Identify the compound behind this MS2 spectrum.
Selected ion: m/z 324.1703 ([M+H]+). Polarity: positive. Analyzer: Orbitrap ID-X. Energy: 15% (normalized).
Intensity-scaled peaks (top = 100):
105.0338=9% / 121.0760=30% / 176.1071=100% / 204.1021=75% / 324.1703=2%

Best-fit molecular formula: C19H21N3O2. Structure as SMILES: CC(C)C(NC(=O)c1ccccc1)C(=O)NN=Cc1ccccc1.
